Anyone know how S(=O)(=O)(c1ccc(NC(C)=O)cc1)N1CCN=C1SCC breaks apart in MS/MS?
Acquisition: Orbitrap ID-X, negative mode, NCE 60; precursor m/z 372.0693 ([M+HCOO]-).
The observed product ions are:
peaks:
- [44.998, 0.03]
- [91.042, 0.05]
- [92.050, 0.14]
- [94.029, 0.09]
- [106.029, 0.03]
- [118.029, 0.04]
- [122.024, 0.23]
- [133.052, 1.00]
- [134.024, 0.27]
- [136.039, 0.06]
- [149.047, 0.43]
